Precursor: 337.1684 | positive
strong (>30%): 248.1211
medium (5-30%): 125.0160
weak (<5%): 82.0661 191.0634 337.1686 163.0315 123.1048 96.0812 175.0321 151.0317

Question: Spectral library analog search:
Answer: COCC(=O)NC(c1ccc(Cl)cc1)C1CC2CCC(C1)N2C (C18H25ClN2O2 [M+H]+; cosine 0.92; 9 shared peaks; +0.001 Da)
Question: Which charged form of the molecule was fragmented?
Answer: [M+H]+
Question: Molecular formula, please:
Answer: C18H25ClN2O2
Question: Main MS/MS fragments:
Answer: 248.1211 C15H19ClN+, 163.0315 C10H8Cl+, 125.0160 C7H6Cl+, 123.1048 C8H13N+, 82.0661 C5H8N+
Question: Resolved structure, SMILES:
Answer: c1(Cl)ccc(C(NC(=O)C(C)O)C2CC3CCC(C2)N3C)cc1
Question: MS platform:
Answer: Bruker timsTOF Pro 2
Question: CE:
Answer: 40 eV
Question: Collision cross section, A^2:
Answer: 181.8
